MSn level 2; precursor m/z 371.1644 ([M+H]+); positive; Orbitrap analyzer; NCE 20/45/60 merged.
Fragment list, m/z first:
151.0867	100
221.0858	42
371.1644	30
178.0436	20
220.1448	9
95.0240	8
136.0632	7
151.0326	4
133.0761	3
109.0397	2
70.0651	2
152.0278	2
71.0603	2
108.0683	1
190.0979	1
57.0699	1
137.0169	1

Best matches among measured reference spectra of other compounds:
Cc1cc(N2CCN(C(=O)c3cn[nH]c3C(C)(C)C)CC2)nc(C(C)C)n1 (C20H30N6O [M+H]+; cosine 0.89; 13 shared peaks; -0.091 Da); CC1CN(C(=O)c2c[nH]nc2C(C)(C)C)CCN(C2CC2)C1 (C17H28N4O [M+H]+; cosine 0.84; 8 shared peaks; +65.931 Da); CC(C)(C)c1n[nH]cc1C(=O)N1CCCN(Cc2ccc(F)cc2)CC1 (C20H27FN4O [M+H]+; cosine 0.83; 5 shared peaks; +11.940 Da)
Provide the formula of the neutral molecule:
C18H22N6OS
For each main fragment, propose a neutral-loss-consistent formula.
221.0858 C10H13N4S+; 220.1448 C12H18N3O+; 178.0436 C8H8N3S+; 151.0867 C8H11N2O+; 136.0632 C7H8N2O+; 95.0240 C4H3N2O+
Structure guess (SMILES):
CC(C)(C)c1[nH]ncc1C(=O)N1CCN(c2ncnc3sccc23)CC1
